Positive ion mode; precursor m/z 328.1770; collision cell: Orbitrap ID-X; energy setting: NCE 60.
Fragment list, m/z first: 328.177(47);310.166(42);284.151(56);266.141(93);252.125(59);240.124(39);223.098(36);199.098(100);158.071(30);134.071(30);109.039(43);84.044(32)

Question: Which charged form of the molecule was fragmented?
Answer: [M+H]+
Question: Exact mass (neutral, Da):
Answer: 327.1695
Question: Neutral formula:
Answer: C17H21N5O2
Question: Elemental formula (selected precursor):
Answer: C17H22N5O2+
Question: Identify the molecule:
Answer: 2-[(2-HYDROXYETHYL)[5-METHYL-2-(3-METHYLPHENYL)-[1,2,4]TRIAZOLO[1,5-A]PYRIMIDIN-7-YL]AMINO]ETHAN-1-OL
Question: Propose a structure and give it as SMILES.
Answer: N(CCO)(CCO)c1cc(C)nc2nc(-c3cccc(C)c3)nn12
